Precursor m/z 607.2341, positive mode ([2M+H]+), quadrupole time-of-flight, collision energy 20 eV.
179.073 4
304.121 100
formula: C14H14FN5O2
smiles: O=C1CCCC(C(=O)Nc2ccc(-c3nc[nH]n3)cc2F)N1
name: N-[2-fluoro-4-(1H-1,2,4-triazol-3-yl)phenyl]-6-oxopiperidine-2-carboxamide
